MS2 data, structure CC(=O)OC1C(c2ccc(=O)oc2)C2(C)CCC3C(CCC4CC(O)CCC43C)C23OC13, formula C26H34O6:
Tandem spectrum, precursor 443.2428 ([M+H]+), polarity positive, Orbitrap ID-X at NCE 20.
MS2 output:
147.1163:13[C11H15+] 149.1323:15[C11H17+] 151.0386:32[C8H7O3+] 163.0389:13[C9H7O3+] 187.1484:30[C14H19+] 203.1794:50[C15H23+] 205.1581:14[C14H21O+] 213.1638:11[C16H21+] 215.1796:28[C16H23+] 347.2024:15 365.2109:39[C24H29O3+] 443.2431:100[C26H35O6+]
